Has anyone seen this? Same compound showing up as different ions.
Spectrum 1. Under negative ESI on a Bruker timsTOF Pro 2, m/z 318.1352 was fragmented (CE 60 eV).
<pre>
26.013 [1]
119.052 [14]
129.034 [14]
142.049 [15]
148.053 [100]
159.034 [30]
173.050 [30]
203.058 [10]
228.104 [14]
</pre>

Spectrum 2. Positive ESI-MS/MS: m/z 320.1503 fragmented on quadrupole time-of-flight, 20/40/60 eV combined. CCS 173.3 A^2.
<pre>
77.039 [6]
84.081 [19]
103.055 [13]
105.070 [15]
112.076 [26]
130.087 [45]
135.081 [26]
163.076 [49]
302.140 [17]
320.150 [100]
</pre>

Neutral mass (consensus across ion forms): 319.1425 from 318.1352 as [M-H]-; 319.1430 from 320.1503 as [M+H]+
FORMULA: C17H21NO5
FRAGMENTS: from the [M-H]- precursor, 228.104 C14H14NO2-, 173.050 C10H7NO2-, 159.034 C9H5NO2-, 148.053 C9H8O2-, 129.034 C9H5O-
SMILES: COc1ccc2c(c1)CC(C(=O)N1CCCC(C(=O)O)C1)CO2
NAME: 1-(6-methoxy-3,4-dihydro-2H-1-benzopyran-3-carbonyl)piperidine-3-carboxylic acid
